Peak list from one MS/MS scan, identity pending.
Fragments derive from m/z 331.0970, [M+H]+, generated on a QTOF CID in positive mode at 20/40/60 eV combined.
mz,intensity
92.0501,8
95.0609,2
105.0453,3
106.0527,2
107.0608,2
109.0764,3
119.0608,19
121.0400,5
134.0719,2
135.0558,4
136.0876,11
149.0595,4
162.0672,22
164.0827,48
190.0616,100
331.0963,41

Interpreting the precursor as [M+H]+ gives M = 331.0970 - 1.0073, i.e. 330.0897 Da.
Neutral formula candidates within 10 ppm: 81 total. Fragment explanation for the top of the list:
C14H14N6O2S -0.5 ppm, 100%
C15H20Cl2N2O2 -1.4 ppm, 100%
C9H15ClN10S +2.1 ppm, 100%
C11H12F2N6O4 +2.8 ppm, 100%
C16H15ClN4O2 +4.2 ppm, 100%
Tie-break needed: C16H15ClN4O2 = C14H14N6O2S on fragment coverage. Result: C16H15ClN4O2 (+4.2 ppm, RDBE 11).
Diagnostic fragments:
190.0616 C9H8N3O2+, loss of C7H8ClN
164.0827 C8H10N3O+, loss of C8H6ClNO
136.0876 C7H10N3+, loss of C9H6ClNO2
135.0558 C7H7N2O+, loss of C9H9ClN2O
119.0608 C7H7N2+, loss of C9H9ClN2O2
Each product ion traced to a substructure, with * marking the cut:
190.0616 *C(=O)Nc1cc(-c2ccco2)nn1C
164.0827 *Nc1cc(-c2ccco2)nn1C
135.0558 *c1cc(-c2ccco2)nn1*
The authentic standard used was 1-[(3-chlorophenyl)methyl]-3-[3-(furan-2-yl)-1-methyl-1H-pyrazol-5-yl]urea, C16H15ClN4O2, SMILES Cn1nc(-c2ccco2)cc1NC(=O)NCc1cccc(Cl)c1.
